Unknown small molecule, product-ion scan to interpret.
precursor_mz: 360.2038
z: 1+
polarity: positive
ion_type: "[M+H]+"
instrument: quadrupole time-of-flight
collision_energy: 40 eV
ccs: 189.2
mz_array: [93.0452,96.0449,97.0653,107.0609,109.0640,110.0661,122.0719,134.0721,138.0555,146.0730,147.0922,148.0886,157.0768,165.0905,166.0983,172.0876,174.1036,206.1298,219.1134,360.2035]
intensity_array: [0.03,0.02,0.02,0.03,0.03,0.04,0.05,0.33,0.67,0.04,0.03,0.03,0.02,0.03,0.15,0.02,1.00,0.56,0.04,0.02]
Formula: C18H25N5O3. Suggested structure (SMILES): CCc1nc(C(=O)NCC2CC(OC)CN2c2cc(C)ncn2)c(C)o1.
